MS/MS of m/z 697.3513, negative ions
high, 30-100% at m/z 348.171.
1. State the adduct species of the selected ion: [2M-H]-
2. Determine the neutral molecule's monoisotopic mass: 349.1790
3. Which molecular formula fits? C21H23N3O2
4. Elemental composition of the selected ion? C42H45N6O4-
5. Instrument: Bruker timsTOF Pro 2
6. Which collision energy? 20 eV
7. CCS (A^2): 275.9
